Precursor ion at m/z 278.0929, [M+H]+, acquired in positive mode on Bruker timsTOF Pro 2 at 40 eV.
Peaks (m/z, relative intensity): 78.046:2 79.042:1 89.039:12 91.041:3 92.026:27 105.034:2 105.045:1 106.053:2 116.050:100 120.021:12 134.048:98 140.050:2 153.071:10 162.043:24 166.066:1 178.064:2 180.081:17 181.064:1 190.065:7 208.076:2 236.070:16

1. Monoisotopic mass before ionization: 277.0851
2. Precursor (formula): C16H12N3O2+
3. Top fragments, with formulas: 236.070 C15H10NO2+; 180.081 C13H10N+; 162.043 C8H6N2O2+; 134.048 C7H6N2O+; 116.050 C8H6N+
4. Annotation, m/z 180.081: C13H10N+
5. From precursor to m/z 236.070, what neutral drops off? CH2N2
6. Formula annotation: C16H11N3O2
7. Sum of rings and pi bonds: 13
8. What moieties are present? nitrile, benzene ring
9. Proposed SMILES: N#Cc1ccc(COc2cccc(-c3nnco3)c2)cc1
10. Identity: 4-{[3-(1,3,4-oxadiazol-2-yl)phenoxy]methyl}benzonitrile
